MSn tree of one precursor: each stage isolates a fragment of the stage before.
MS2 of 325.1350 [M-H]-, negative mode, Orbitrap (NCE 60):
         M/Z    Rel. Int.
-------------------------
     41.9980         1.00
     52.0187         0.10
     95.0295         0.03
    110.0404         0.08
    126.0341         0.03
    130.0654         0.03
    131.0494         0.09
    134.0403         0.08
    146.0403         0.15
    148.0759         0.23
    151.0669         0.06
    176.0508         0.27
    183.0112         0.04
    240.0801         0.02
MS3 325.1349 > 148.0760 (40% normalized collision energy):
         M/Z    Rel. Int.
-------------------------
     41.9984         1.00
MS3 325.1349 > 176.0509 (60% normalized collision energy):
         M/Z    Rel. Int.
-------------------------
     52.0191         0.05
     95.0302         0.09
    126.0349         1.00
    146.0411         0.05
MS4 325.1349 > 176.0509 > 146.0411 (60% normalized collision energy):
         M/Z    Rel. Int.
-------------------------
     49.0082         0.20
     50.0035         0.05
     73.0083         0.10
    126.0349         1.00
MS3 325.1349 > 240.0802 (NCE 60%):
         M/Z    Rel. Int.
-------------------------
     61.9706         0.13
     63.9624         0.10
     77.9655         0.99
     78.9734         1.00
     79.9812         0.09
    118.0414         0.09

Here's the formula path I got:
C19H18FN2O2- -(C10H8FNO)-> C9H10NO-
Determine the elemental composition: C19H19FN2O2
Best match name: N-[1-(4-fluorophenyl)-5-oxopyrrolidin-3-yl]-3-phenylpropanamide
Structure, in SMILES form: O=C(CCc1ccccc1)NC1CC(=O)N(c2ccc(F)cc2)C1
